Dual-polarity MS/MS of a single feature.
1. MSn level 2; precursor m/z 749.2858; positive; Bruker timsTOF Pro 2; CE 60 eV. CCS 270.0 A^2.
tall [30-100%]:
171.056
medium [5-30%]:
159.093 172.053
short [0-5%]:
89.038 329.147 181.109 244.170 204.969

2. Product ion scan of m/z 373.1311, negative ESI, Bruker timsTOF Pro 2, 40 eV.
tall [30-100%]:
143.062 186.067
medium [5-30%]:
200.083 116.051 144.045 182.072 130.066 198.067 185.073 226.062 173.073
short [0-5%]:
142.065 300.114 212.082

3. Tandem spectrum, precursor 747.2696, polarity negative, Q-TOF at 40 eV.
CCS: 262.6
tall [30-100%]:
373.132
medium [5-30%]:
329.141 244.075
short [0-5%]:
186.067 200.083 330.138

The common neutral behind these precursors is 374.1393 from 749.2858 as [2M+H]+, 374.1384 from 373.1311 as [M-H]-, 374.1384 from 747.2696 as [2M-H]-.
formula	C21H18N4O3
fragments	from the [M-H]- precursor, 200.083 C11H10N3O-, 186.067 C10H8N3O-, 144.045 C9H6NO-, 143.062 C9H7N2-, 116.051 C8H6N-
smiles	O=C(NC(Cc1c[nH]c2ccccc12)C(=O)O)c1ccc(-n2cccn2)cc1
name	(2S)-3-(1H-indol-3-yl)-2-{[4-(1H-pyrazol-1-yl)phenyl]formamido}propanoic acid
